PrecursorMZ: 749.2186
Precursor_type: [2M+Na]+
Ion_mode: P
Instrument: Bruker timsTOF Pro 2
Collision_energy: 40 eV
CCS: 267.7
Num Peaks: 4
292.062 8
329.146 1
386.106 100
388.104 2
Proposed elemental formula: C18H21NO5S. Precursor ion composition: C36H42N2NaO10S2+. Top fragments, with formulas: 292.062 C12H15NNaO4S+. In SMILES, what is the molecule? c1cc(CN(C(=O)c2ccc(OC)cc2)C2CCS(=O)(=O)C2)oc1C.
